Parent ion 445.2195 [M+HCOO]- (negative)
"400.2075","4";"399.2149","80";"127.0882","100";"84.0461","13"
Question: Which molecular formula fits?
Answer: C20H28N6O3
Question: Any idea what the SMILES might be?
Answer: CC1CN(C(=O)Nc2ccc(N3CCN(C(=O)C4CC4)CC3)nc2)CC1C(N)=O
Question: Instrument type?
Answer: Bruker timsTOF Pro 2
Question: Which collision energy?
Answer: stepped 20/40/60 eV
Question: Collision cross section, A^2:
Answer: 223.0
